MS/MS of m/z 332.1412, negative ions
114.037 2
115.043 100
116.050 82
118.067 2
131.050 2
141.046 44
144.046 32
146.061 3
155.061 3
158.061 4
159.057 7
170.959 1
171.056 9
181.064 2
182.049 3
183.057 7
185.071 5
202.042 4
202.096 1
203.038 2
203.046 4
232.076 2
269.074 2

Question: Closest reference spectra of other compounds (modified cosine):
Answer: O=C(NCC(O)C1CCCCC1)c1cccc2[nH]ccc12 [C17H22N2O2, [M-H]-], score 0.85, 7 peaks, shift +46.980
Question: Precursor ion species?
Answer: [M-H]-
Question: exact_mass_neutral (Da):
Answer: 333.1477
Question: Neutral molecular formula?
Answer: C20H19N3O2
Question: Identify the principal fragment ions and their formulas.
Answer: 185.071 C11H9N2O-; 183.057 C11H7N2O-; 171.056 C10H7N2O-; 159.057 C9H7N2O-; 144.046 C9H6NO-; 141.046 C9H5N2-; 116.050 C8H6N-; 115.043 C8H5N-
Question: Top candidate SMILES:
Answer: Cc1ccccc1C1C(=O)NCCN1C(=O)c1cccc(CC#N)c1
Question: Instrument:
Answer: Bruker timsTOF Pro 2
Question: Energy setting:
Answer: 60 eV
Question: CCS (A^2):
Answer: 183.7
